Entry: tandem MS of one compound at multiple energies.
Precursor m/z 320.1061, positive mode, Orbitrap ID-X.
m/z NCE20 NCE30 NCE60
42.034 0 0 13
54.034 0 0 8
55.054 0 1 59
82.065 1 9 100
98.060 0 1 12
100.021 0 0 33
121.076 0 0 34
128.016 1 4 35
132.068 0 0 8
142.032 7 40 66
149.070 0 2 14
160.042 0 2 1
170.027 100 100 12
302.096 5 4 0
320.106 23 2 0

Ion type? [M+H]+
Give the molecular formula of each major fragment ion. 170.027 C7H8NO2S+; 149.070 C8H9N2O+; 142.032 C6H8NOS+; 128.016 C5H6NOS+; 121.076 C7H9N2+; 100.021 C4H6NS+; 98.060 C5H8NO+; 42.034 C2H4N+
Which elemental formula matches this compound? C15H17N3O3S
Suggested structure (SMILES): CC(=O)Nc1ccc(NC(=O)CSc2nc(C)c(C)o2)cc1
